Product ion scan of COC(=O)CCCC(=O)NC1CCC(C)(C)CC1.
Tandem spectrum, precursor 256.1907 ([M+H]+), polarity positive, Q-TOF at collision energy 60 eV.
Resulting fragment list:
- 69.071|8 C5H9+
- 86.060|100 C4H8NO+
- 101.060|20 C5H9O2+
Collision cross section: 164.7
